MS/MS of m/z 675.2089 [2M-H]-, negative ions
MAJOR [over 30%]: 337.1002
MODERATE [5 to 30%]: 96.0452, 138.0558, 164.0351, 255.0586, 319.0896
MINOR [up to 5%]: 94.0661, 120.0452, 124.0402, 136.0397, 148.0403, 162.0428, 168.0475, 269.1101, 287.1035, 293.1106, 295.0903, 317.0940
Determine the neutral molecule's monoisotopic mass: 338.1078. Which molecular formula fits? C16H16F2N2O4. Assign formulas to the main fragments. 337.1002 C16H15F2N2O4-, 317.0940 C16H14FN2O4-, 164.0351 C8H6NO3-, 138.0558 C7H8NO2-, 124.0402 C6H6NO2-, 96.0452 C5H6NO-. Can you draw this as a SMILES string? Cc1cc(O)cc(=O)n1CC(=O)NCc1cccc(OC(F)F)c1. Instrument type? Bruker timsTOF Pro 2. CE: 60 eV. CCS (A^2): 234.5.
